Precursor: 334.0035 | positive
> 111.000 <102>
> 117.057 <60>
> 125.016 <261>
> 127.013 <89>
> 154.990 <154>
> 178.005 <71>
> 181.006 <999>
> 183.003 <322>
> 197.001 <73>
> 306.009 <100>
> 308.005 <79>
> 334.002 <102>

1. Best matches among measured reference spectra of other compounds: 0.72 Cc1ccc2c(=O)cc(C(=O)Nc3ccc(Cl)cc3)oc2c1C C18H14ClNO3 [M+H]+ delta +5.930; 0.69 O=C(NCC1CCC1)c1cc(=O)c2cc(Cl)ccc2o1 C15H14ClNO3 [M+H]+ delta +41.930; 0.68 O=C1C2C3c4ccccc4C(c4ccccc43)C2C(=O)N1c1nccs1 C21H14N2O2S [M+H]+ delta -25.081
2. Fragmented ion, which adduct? [M+H]+
3. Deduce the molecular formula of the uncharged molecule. C16H9Cl2NO3
4. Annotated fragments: 306.009 C15H10Cl2NO2+, 181.006 C9H6ClO2+, 178.005 C9H5ClNO+, 125.016 C7H6Cl+, 111.000 C6H4Cl+
5. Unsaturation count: 12
6. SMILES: c1ccc(NC(=O)c2cc(=O)c3cc(Cl)ccc3o2)c(Cl)c1
7. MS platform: Bruker timsTOF Pro 2
8. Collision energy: 40 eV
9. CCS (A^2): 173.5
